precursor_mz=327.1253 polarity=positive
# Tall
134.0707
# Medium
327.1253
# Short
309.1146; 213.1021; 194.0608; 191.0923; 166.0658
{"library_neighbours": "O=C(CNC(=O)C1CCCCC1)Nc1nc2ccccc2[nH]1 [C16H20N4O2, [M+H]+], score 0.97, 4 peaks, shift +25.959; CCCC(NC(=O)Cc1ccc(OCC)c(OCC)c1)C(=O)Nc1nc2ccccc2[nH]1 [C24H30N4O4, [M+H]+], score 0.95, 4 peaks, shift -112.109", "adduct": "[M+H]+", "candidate_formulas": "C8H17F2N8O2P (0.0 ppm), C17H15FN4O2 (+0.4 ppm), C10H15FN10S (-1.7 ppm), C11H21Cl2FN6 (-2.6 ppm); 27 CHNOPSFCl formulas within 5 ppm", "formula": "C17H15FN4O2", "fragments": "134.0707 C7H8N3+", "rdbe": "12", "smiles": "O=C(Cc1ccccc1F)NCC(=O)Nc1nc2ccccc2[nH]1", "name": "N-{[(1H-1,3-BENZODIAZOL-2-YL)CARBAMOYL]METHYL}-2-(2-FLUOROPHENYL)ACETAMIDE", "instrument": "Orbitrap ID-X", "collision_energy": "20% (normalized)"}
